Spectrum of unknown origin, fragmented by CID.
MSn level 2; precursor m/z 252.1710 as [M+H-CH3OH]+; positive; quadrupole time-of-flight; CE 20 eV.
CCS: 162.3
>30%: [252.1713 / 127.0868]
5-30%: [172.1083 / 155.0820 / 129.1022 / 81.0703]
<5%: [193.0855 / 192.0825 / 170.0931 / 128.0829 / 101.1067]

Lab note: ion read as [M+H-CH3OH]+, so M = 252.1710 + 31.0189 = 283.1899 Da.
A 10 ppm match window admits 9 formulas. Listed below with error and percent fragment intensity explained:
C14H25N3O3 +1.2 ppm, 98%
C11H26FN3O4 -2.8 ppm, 15%
C9H26ClN7O +4.2 ppm, 6%
C8H26N7O2P +4.9 ppm, 92%
C12H24F3N3O +9.9 ppm, 6%
Consensus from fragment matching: C14H25N3O3 (+1.2 ppm error, RDBE 4).
Given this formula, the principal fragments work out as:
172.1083 C7H14N3O2+, loss of C6H8
155.0820 C7H11N2O2+, loss of C6H11N
129.1022 C6H13N2O+, loss of C7H9NO
127.0868 C6H11N2O+, loss of C7H11NO
81.0703 C6H9+, loss of C7H13N3O2
The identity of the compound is CCN1CCN(C(=O)NC(C)C2(OC)CCC2)CC1=O, formula C14H25N3O3.
